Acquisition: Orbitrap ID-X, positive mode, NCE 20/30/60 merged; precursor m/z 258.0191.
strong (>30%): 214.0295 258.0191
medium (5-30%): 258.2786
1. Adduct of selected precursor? [M+Na]+
2. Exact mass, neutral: 235.0303
3. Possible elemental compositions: C6H10ClN5OS (+1.8 ppm), C11H9NO3S (-1.9 ppm), C5H8F3NO6 (-2.1 ppm), C9H3F2N5O (-2.9 ppm), C5H12Cl2FN3O2 (+3.5 ppm); 8 CHNOPSFCl formulas within 5 ppm
4. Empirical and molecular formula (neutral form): C11H9NO3S
5. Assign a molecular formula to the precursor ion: C11H9NNaO3S+
6. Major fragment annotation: 214.0295 C10H9NNaOS+
7. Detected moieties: carboxylic acid, methoxy, benzene ring, thiazole
8. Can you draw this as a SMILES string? OC(=O)c1csc(-c2ccccc2OC)n1
